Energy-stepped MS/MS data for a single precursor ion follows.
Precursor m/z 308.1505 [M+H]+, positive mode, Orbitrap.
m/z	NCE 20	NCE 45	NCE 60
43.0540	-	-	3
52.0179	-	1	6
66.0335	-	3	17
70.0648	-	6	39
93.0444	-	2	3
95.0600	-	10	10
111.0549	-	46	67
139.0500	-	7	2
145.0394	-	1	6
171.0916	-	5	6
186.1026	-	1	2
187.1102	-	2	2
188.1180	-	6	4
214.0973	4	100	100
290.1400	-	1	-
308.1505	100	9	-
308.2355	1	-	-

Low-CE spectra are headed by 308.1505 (C17H18N5O+); high-CE spectra are headed by 214.0973 (C12H12N3O+).
FRAGMENTS: 214.0973 C12H12N3O+; 66.0335 C4H4N+
FORMULA: C17H17N5O
SMILES: c1c(NC(=O)c2cnc(C)cn2)cccc1-c1nc(C)c(C)[nH]1
